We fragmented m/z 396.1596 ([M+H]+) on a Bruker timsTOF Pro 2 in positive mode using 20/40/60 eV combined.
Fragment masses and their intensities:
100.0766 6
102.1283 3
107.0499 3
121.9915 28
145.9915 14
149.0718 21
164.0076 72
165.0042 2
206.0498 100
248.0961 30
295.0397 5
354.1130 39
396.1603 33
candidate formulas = C17H23FN5O3P (+0.2 ppm), C18H25N3O5S (+2.1 ppm), C14H29F3NO4PS (+4.1 ppm); 115 CHNOPSFCl formulas within 10 ppm
formula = C18H25N3O5S
fragments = 354.1130 C15H20N3O5S+, 295.0397 C12H11N2O5S+, 149.0718 C8H9N2O+, 145.9915 C4H4NO3S+, 107.0499 C7H7O+, 100.0766 C5H10NO+
smiles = COc1cccc(-c2noc(CS(=O)(=O)CC(=O)N(C(C)C)C(C)C)n2)c1
